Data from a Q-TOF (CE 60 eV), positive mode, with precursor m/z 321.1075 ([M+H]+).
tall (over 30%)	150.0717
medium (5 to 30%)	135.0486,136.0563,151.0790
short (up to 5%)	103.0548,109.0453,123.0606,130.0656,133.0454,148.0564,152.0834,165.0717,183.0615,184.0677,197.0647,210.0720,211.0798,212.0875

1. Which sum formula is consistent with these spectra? C16H17FN2O2S
2. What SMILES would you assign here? NS(=O)(=O)c1ccccc1CN1CCCc2cc(F)ccc21
